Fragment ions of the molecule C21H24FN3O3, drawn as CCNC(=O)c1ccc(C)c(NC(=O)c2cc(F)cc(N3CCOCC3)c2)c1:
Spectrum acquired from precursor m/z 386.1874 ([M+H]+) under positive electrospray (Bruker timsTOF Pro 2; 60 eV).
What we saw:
	109.045 <43> "C7H6F+"
	122.040 <36> "C7H5FN+"
	135.048 <39> "C8H6FN+"
	136.056 <40> "C8H7FN+"
	150.035 <50> "C8H5FNO+"
	178.067 <66> "C10H9FNO+"
	180.082 <100> "C10H11FNO+"
	208.077 <33> "C11H11FNO2+"
CCS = 187.1
